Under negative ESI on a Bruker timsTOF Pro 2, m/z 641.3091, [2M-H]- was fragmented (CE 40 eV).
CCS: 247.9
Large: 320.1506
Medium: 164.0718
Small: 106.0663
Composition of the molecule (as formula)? C17H23NO5. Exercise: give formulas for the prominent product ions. 320.1506 C17H22NO5-, 164.0718 C9H10NO2-. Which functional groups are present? carboxylic acid, amide, benzene ring. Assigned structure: Cc1ccccc1OCC(=O)NCC(C(=O)O)C1CCOCC1.
